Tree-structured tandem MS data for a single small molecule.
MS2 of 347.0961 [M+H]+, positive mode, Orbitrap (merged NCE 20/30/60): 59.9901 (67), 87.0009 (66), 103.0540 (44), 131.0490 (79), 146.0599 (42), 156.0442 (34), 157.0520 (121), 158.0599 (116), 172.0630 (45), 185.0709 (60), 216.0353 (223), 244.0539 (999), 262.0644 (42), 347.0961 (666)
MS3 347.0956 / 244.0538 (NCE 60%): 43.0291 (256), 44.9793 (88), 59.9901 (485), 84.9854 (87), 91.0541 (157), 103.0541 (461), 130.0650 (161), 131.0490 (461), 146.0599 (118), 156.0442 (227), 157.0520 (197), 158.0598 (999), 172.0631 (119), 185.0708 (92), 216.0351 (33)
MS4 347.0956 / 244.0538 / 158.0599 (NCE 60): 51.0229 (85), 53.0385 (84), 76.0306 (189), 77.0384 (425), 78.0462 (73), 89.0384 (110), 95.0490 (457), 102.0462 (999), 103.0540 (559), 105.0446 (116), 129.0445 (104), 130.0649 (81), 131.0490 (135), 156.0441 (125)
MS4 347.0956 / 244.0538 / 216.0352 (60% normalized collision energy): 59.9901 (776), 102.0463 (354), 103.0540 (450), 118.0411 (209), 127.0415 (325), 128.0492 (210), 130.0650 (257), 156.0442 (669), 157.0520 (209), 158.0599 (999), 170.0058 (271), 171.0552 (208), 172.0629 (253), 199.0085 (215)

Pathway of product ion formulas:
C19H15N4OS+, minus C7H5N gives C12H10N3OS+, minus CH2N gives C11H8N2OS+
Question: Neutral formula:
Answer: C19H14N4OS
Question: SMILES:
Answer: o1c(-c2nnc3n2N=C(c2ccccc2)CS3)c(C)c2ccccc12
